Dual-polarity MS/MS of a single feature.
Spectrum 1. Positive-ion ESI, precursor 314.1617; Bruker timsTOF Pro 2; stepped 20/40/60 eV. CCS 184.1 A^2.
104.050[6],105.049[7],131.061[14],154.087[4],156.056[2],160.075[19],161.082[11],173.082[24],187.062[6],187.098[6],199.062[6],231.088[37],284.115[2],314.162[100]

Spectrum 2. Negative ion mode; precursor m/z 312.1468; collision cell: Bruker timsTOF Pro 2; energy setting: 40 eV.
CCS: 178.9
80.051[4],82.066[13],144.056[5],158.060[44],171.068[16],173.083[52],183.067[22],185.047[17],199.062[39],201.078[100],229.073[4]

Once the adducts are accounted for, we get 313.1544 from 314.1617 as [M+H]+; 313.1541 from 312.1468 as [M-H]-.
{"formula": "C16H19N5O2", "fragments": "from the [M+H]+ precursor, 231.088 C11H11N4O2+; 187.098 C10H11N4+; 187.062 C9H7N4O+; 173.082 C9H9N4+; 161.082 C8H9N4+", "name": "2-cyano-N-[1-(2-hydroxyethyl)-3-(pyridin-3-yl)-1H-pyrazol-5-yl]-2-methylbutanamide", "smiles": "CCC(C)(C#N)C(=O)Nc1cc(-c2cccnc2)nn1CCO"}
